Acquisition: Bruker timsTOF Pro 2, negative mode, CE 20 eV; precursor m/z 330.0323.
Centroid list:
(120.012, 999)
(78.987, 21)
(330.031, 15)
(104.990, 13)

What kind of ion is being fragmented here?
[M-H]-
Give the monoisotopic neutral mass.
331.0394
Which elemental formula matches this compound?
C12H14ClN3O4S
2D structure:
O=S(C)(=O)NC(C)c1nc(-c2cccc(Cl)c2OC)no1
